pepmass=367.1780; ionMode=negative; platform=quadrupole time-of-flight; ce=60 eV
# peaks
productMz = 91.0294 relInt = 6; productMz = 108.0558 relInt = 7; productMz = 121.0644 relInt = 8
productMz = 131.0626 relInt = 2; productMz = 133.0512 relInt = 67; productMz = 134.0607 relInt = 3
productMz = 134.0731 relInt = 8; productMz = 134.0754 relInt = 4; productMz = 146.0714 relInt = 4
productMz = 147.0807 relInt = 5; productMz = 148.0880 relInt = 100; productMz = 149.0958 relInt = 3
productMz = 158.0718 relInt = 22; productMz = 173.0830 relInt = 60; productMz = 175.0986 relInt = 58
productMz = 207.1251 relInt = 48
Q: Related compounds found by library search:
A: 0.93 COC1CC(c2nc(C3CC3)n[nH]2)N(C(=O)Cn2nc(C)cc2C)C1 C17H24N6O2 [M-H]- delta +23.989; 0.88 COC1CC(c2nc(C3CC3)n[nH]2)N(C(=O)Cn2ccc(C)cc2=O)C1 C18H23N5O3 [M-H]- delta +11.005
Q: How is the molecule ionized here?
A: [M-H]-
Q: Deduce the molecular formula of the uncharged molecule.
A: C20H24N4O3
Q: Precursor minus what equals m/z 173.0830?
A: C11H14O3
Q: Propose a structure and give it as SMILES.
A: COC1CC(c2nc(C3CC3)n[nH]2)N(C(=O)C2OCCc3ccccc32)C1
